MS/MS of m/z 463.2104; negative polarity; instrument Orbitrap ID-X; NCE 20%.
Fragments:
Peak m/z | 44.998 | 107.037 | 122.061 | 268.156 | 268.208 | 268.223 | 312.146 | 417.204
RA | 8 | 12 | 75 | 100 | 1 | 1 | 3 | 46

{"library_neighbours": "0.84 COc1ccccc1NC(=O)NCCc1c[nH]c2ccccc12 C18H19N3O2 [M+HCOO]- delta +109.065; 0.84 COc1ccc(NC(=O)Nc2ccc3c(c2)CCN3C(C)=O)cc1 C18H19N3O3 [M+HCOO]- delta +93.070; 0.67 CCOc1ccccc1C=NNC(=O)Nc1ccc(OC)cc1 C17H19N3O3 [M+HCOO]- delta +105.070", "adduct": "[M+HCOO]-", "formula": "C23H26N6O2", "fragments": "417.204 C23H25N6O2-; 122.061 C7H8NO-", "smiles": "COc1ccccc1NC(=O)Nc1cccc(-c2ccc(N3CCN(C)CC3)nn2)c1"}
